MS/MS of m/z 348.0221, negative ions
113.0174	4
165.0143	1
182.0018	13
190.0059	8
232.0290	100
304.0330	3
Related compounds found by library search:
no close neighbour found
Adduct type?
[M-H]-
What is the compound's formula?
C15H12ClN3O3S
If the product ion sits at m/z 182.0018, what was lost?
C7H6N2OS
RDBE:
11
What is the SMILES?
Cc1cn2c(=O)c(C(=O)Nc3cc(Cl)cc(C)c3O)cnc2s1
Instrument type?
Bruker timsTOF Pro 2
Energy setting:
40 eV
CCS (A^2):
183.9
